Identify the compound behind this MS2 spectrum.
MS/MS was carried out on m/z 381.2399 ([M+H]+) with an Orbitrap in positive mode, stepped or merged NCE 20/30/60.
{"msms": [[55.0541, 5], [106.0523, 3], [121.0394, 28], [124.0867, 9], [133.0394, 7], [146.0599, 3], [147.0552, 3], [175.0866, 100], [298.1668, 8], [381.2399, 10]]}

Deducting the [M+H]+ adduct from the precursor gives 381.2399 - 1.0073 = 380.2326 Da.
22 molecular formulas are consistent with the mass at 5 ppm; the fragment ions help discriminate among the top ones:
C21H28N6O +0.4 ppm, 100%
C19H33N4O2P -3.9 ppm, 100%
C20H33ClN4O -4.4 ppm, 100%
Rather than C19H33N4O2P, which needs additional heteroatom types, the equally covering C21H28N6O is selected (+0.4 ppm, RDBE 11).
Reading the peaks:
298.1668 C16H20N5O+, loss of C5H9N
175.0866 C10H11N2O+, loss of C11H18N4
133.0394 C7H5N2O+, loss of C14H24N4
124.0867 C6H10N3+, loss of C15H19N3O
121.0394 C6H5N2O+, loss of C15H24N4
Possible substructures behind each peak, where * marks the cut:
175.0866 *C(=O)c1ccc(NCC2CC2)nc1
133.0394 *CNc1ccc(C(*)=O)cn1
124.0867 *c1nnc2n1CCCC2
121.0394 *Nc1ccc(C(*)=O)cn1
Identified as O=C(c1ccc(NCC2CC2)nc1)N1CCCCC1c1nnc2n1CCCC2 (molecular formula C21H28N6O).
